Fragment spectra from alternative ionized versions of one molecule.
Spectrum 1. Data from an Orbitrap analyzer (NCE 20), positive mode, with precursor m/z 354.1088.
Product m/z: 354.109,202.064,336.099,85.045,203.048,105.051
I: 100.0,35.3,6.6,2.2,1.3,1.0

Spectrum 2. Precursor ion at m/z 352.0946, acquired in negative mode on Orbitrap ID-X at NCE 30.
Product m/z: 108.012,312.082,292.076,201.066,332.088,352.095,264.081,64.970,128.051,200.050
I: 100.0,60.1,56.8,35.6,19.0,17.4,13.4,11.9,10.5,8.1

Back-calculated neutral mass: 353.1015 from 354.1088 as [M+H]+, 353.1019 from 352.0946 as [M-H]-.
formula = C13H18F3N3O3S
fragments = from the [M+H]+ precursor, 336.099 C13H17F3N3O2S+; 202.064 C7H12N3O2S+
smiles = CCC(CC(F)(F)F)C(=O)Nc1ccc(S(=O)(=O)N(C)C)cn1
